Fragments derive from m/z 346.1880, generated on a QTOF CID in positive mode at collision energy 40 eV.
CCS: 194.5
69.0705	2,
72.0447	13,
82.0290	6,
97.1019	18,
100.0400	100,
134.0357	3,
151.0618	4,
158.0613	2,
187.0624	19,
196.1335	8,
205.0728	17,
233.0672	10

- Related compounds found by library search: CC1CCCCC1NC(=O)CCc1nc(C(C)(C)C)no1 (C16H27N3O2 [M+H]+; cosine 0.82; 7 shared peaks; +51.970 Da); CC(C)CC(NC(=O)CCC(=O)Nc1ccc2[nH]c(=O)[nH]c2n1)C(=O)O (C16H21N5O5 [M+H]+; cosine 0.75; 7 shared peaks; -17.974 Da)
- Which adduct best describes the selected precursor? [M+H]+
- Formulas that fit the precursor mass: C17H23N5O3 (+1.8 ppm), C12H29F2N5S2 (-7.3 ppm), C14H24F5N3O (-9.4 ppm); 37 CHNOPSFCl formulas within 10 ppm
- Molecular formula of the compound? C17H23N5O3
- Can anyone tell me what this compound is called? N'-cycloheptyl-N-{2-oxo-1H,2H,3H-imidazo[4,5-b]pyridin-5-yl}butanediamide
- Best-matching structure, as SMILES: O=C(CCC(=O)NC1CCCCCC1)Nc1ccc2[nH]c(=O)[nH]c2n1
